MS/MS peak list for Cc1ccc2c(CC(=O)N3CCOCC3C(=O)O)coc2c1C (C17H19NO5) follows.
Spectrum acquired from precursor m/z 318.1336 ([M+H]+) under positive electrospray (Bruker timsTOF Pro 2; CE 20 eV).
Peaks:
strong (>30%): 132.0660 [C5H10NO3+] 159.0810 [C11H11O+]
medium (5-30%): 86.0598 [C4H8NO+] 272.1284 [C16H18NO3+] 318.1340 [C17H20NO5+]
weak (<5%): 187.0762 [C12H11O2+]
CCS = 175.4
